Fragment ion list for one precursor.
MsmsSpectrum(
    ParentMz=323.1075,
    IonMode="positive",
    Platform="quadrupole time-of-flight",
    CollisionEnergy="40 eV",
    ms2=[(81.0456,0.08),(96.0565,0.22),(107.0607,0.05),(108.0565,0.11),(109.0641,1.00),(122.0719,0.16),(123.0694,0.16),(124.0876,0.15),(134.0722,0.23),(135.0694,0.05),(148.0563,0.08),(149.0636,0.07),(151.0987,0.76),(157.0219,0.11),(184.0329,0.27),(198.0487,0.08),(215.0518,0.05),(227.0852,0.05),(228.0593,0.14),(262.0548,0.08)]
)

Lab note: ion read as [M+H]+, so M = 323.1075 - 1.0073 = 322.1002 Da.
Formula: C15H16ClFN4O, +1.7 ppm, RDBE 9 (one of 68 candidates at 10 ppm).
Which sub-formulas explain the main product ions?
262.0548 C13H10ClFN3+, loss of C2H7NO
228.0593 C11H12ClFNO+, loss of C4H5N3
198.0487 C10H10ClFN+, loss of C5H7N3O
184.0329 C9H8ClFN+, loss of C6H9N3O
157.0219 C8H7ClF+, loss of C7H10N4O
149.0636 C9H8FN+, loss of C6H9ClN3O
148.0563 C9H7FN+, loss of C6H10ClN3O
Cleaved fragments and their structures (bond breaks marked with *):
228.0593 *CN1CCOC(c2ccc(F)cc2Cl)C1
157.0219 *CC(*)c1ccc(F)cc1Cl
The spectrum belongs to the C15H16ClFN4O compound Nc1ccnc(CN2CCOC(c3ccc(F)cc3Cl)C2)n1.
